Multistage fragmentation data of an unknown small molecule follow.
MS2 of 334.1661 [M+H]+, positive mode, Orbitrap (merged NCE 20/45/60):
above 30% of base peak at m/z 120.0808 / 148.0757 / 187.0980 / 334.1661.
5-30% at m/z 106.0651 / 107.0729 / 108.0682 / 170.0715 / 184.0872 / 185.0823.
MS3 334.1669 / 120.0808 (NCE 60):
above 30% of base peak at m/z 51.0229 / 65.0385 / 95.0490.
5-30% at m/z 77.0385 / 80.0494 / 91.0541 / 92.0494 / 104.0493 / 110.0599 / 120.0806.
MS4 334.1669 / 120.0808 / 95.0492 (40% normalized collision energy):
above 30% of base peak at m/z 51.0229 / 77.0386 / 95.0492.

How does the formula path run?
C19H20N5O+, minus C11H10N4O gives C8H10N+
- What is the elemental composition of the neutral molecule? C19H19N5O
- Assigned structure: Cc1cncc(CCC(=O)Nc2ccc(Nc3ncccn3)cc2)c1
